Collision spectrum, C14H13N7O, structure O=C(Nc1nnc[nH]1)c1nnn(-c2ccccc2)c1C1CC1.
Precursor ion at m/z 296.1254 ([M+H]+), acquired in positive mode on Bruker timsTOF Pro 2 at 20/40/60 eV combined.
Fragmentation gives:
m/z: 77.039, h: 35, annotation: C6H5+; m/z: 103.054, h: 8; m/z: 104.050, h: 9; m/z: 111.030, h: 100, annotation: C3H3N4O+; m/z: 117.057, h: 10; m/z: 127.054, h: 8; m/z: 128.058, h: 27; m/z: 129.068, h: 24; m/z: 130.066, h: 58; m/z: 143.073, h: 9; m/z: 144.081, h: 32; m/z: 147.067, h: 9; m/z: 154.066, h: 13; m/z: 155.070, h: 9; m/z: 156.081, h: 49; m/z: 158.097, h: 16; m/z: 175.062, h: 12; m/z: 184.076, h: 61; m/z: 268.120, h: 15; m/z: 296.126, h: 14, annotation: C14H14N7O+
